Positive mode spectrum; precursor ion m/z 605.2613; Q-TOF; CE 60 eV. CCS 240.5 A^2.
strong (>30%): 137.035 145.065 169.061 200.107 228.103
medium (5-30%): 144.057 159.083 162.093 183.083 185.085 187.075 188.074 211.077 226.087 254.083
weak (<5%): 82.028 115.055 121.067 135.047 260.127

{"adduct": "[2M+H]+", "formula": "C16H18N2O4", "fragments": "228.103 C14H14NO2+, 169.061 C7H9N2O3+, 137.035 C6H5N2O2+", "rdbe": "9", "class": "Phenol ethers", "groups": "ester; methoxy; urea; benzene ring", "smiles": "COC(=O)C1=C(C)NC(=O)NC1C=Cc1ccccc1OC"}
